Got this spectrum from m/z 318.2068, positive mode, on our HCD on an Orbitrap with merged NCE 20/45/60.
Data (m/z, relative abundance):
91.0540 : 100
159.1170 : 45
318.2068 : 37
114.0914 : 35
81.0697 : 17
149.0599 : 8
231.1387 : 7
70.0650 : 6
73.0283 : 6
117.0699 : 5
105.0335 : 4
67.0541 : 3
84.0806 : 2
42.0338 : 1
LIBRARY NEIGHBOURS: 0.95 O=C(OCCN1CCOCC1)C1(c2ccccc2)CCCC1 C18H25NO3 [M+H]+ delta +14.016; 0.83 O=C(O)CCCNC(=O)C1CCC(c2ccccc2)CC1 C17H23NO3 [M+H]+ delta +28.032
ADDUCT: [M+H]+
CANDIDATE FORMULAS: C19H27NO3 (+1.4 ppm), C9H25F2N7O3 (+2.6 ppm), C14H28ClN5O (+4.1 ppm), C13H28N5O2P (+4.6 ppm); 7 CHNOPSFCl formulas within 5 ppm
FORMULA: C19H27NO3
NEUTRAL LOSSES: C4H9NO (morpholine) to 231.1387
CLASS: Morpholines
GROUPS: ester; tertiary amine; benzene ring; morpholine
SMILES: O=C(OCCN1CCOCC1)C1(c2ccccc2)CCCCC1
